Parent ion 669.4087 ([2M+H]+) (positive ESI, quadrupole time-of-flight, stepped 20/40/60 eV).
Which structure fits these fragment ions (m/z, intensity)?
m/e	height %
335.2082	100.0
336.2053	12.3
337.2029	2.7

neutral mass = 334.2005
formula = C17H26N4O3
